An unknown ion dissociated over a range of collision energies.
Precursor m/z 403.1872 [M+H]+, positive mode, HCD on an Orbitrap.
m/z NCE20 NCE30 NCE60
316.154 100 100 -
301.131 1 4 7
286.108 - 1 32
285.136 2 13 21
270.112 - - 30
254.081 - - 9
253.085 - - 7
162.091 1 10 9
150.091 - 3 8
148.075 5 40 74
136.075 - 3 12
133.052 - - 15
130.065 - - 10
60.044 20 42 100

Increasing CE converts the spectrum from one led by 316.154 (C18H22NO4+) to one led by 60.044 (C2H6NO+).
- Label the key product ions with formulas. 316.154 C18H22NO4+; 285.136 C17H19NO3+; 270.112 C16H16NO3+; 148.075 C9H10NO+; 133.052 C8H7NO+; 60.044 C2H6NO+
- What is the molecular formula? C21H26N2O6
- Class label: Stilbenes
- Identity: Ombrabulin
- Putative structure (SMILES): COc1c(OC)cc(C=Cc2ccc(OC)c(NC(=O)C(N)CO)c2)cc1OC
